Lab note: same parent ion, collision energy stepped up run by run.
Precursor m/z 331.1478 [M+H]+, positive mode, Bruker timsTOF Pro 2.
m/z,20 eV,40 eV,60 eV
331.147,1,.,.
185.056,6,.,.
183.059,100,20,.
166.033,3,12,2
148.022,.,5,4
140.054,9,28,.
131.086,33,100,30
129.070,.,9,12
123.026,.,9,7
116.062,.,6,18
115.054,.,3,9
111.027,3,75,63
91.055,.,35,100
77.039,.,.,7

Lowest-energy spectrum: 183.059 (C8H11N2OS+) on top. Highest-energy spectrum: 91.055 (C7H7+) on top.
Anyone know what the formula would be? C18H22N2O2S. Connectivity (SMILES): O=C(NC(CCCO)c1ccccc1)N1CCc2sccc2C1.
